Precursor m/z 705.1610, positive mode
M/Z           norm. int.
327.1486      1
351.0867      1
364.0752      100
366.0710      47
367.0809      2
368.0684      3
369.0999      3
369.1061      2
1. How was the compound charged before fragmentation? [2M+Na]+
2. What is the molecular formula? C16H20ClNO3S
3. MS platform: Bruker timsTOF Pro 2
4. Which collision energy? 40 eV
5. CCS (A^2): 268.4
